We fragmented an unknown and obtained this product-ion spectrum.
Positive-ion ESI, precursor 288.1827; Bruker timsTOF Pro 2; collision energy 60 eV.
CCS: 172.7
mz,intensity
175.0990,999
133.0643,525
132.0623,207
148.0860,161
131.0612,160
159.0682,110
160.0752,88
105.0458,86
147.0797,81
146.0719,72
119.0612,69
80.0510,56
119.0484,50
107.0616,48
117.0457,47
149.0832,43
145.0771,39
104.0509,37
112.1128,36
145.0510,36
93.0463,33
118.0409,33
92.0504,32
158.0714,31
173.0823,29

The [M+H]+ assignment implies a neutral mass of 288.1827 - 1.0073 = 287.1754 Da.
How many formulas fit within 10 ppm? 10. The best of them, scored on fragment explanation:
C15H21N5O +2.8 ppm, 88%
C14H25NO5 +7.5 ppm, 41%
C12H25N5OS -8.9 ppm, 13%
Only C15H21N5O explains m/z 119.0612, assigning it to C7H7N2+; C14H25NO5 does not.
The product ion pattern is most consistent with C15H21N5O (mass error +2.8 ppm, RDBE 8).
Identify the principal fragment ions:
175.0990 C9H11N4+, loss of C6H11NO
159.0682 C8H7N4+, loss of C7H15NO
146.0719 C8H8N3+, loss of C7H14N2O
119.0612 C7H7N2+, loss of C8H15N3O
117.0457 C7H5N2+, loss of C8H17N3O
107.0616 C6H7N2+, loss of C9H15N3O
80.0510 C5H6N+, loss of C10H16N4O
Annotation: CC(Nc1ccnc2c1cnn2C)C(=O)N1CCCCC1, C15H21N5O
